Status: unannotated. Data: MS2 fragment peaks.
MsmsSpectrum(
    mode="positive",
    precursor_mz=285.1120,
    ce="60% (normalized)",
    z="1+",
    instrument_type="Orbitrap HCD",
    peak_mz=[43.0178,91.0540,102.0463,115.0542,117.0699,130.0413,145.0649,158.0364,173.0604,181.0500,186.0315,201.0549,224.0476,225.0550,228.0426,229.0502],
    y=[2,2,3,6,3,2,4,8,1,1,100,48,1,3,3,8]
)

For [M+H]+ the neutral molecule weighs 285.1120 - 1.0073 = 284.1047.
20 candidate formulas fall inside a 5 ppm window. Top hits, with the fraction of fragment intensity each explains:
C15H18F2OS +0.3 ppm, 96%
C17H16O4 -0.5 ppm, 100%
C10H16N6O2S -2.9 ppm, 100%
C11H17N4O3P +3.2 ppm, 94%
C10H13FN6O3 +5.0 ppm, 94%
Rather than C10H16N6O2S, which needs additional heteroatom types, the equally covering C17H16O4 is selected (-0.5 ppm, RDBE 10).
Here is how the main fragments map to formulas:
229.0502 C13H9O4+, loss of butene (C4H8)
201.0549 C12H9O3+, loss of C5H8O
186.0315 C11H6O3+, loss of C6H11O
158.0364 C10H6O2+, loss of C7H11O2
Matched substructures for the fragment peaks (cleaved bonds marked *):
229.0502 *Cc1c2occc2c(OC)c2ccc(=O)oc12
201.0549 *Cc1c2occc2c(*)c2ccc(=O)oc12
186.0315 *c1c2ccoc2c(*)c2oc(=O)ccc12
Annotated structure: Swietenocoumarin B (C17H16O4), COc1c2ccoc2c(CC=C(C)C)c2oc(=O)ccc12
